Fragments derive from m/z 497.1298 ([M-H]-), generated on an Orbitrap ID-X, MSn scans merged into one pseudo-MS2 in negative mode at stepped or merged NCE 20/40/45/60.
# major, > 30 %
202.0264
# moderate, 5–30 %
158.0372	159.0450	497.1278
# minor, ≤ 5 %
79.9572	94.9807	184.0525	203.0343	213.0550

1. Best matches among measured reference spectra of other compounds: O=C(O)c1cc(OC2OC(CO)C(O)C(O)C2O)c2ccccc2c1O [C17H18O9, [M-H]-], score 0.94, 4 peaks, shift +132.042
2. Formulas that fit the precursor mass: C22H26O13 (-0.5 ppm), C21H30Cl2F6S (+4.3 ppm), C21H22ClF3N6O3 (-4.7 ppm); 233 CHNOPSFCl formulas within 5 ppm
3. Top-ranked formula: C22H26O13
4. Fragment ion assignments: 202.0264 C11H6O4-; 159.0450 C10H7O2-; 158.0372 C10H6O2-
5. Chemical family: Carbohydrates and carbohydrate conjugates
6. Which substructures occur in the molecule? carboxylic acid, phenol, alcohol, glycoside, benzene ring
7. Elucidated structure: c1ccc2c(OC3OC(COC4OCC(O)C(O)C4O)C(O)C(O)C3O)cc(C(=O)O)c(O)c2c1
